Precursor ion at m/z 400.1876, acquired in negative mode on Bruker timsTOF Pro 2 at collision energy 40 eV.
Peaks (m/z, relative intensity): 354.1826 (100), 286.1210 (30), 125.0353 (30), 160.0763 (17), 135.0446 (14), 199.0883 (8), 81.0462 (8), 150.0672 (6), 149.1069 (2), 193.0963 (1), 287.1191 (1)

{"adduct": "[M+HCOO]-", "formula": "C20H25N3O3", "fragments": "354.1826 C20H24N3O3-; 286.1210 C15H16N3O3-; 160.0763 C10H10NO-", "neutral_losses": "CH2O2 (formic acid from the adduct) to 354.1826", "groups": "amide; phenol; benzene ring; morpholine; pyrazole", "smiles": "Cc1cc(C(=O)N2CCOC(c3cccc(O)c3)C2)nn1C(C)C1CC1"}
